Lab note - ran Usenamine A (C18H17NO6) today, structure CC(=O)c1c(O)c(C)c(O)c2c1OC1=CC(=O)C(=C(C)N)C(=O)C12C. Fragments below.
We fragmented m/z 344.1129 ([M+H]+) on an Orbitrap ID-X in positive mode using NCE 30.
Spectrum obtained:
84.0443	80 = C4H6NO+
112.0393	6 = C5H6NO2+
204.0661	4
219.0657	7 = C12H11O4+
232.0970	3
233.0810	12 = C13H13O4+
261.0760	25 = C14H13O5+
274.1078	11 = C15H16NO4+
284.0923	11 = C16H14NO4+
287.0793	21 = C15H13NO5+
298.1086	3 = C17H16NO4+
299.0920	11 = C17H15O5+
302.1027	48 = C16H16NO5+
308.0927	3 = C18H14NO4+
312.0635	7 = C17H12O6+
316.1181	31 = C17H18NO5+
326.1025	38 = C18H16NO5+
327.0873	3 = C18H15O6+
329.0895	100 = C17H15NO6+
344.1129	50 = C18H18NO6+
